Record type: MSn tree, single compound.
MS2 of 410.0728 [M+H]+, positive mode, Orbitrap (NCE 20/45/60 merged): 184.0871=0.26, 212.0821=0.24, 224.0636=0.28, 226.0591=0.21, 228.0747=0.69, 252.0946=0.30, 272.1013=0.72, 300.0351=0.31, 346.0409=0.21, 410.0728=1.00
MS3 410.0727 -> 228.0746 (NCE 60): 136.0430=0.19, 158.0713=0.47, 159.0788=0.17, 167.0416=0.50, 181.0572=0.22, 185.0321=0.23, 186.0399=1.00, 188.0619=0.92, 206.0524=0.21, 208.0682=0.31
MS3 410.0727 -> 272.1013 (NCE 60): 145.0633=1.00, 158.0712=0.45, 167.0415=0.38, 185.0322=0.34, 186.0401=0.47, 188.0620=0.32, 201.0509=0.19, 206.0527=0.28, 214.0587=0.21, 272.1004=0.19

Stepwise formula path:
C14H16F3N3O6P+ -(C2H3O5P)-> C12H13F3N3O+
FORMULA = C14H15F3N3O6P
CLASS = Benzodiazines
NAME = Fanapanel
SMILES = O=c1[nH]c2cc(C(F)(F)F)c(N3CCOCC3)cc2n(CP(=O)(O)O)c1=O
